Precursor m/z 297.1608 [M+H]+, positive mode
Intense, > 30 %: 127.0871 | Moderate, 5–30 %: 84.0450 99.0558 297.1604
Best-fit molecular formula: C18H20N2O2. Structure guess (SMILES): O=C(NCCOc1ccccc1-c1ccccc1)N1CCC1. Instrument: Bruker timsTOF Pro 2. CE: 20 eV. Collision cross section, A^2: 167.7.
